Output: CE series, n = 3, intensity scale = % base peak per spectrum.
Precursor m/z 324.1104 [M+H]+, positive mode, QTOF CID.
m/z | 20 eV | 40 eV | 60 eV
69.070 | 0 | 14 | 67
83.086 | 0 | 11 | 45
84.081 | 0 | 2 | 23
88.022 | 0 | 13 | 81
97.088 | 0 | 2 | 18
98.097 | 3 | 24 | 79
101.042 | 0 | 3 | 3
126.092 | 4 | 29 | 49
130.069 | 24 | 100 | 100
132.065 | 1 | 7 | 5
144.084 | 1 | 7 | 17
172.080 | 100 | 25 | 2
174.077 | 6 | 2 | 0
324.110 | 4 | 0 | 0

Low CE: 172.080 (C8H14NOS+) most intense. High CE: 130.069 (C6H12NS+) most intense.
Formula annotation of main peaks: 172.080 C8H14NOS+, 144.084 C7H14NS+, 130.069 C6H12NS+, 126.092 C7H12NO+, 98.097 C6H12N+, 97.088 C6H11N+, 88.022 C3H6NS+, 84.081 C5H10N+
Write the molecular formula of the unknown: C11H16F3N5OS
Connectivity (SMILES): CC1CCN(C(=O)CSc2nnnn2CC(F)(F)F)CC1
